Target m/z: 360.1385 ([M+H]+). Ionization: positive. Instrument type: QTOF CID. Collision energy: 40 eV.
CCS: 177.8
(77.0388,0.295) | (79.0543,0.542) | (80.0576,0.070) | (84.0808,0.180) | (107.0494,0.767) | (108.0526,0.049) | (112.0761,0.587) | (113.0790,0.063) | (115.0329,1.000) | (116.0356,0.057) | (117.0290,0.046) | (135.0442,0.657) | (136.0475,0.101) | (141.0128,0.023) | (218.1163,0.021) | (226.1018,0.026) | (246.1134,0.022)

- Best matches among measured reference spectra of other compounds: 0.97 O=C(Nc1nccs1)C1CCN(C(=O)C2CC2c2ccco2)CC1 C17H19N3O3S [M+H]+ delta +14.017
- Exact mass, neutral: 359.1304
- Formula: C18H21N3O3S
- What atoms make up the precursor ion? C18H22N3O3S+
- Can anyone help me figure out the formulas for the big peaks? 135.0442 C8H7O2+, 115.0329 C4H7N2S+, 112.0761 C6H10NO+, 107.0494 C7H7O+, 84.0808 C5H10N+, 79.0543 C6H7+, 77.0388 C6H5+
- Identify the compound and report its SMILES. Cc1csc(NC(=O)C2CCN(C(=O)C3CC3c3ccco3)CC2)n1
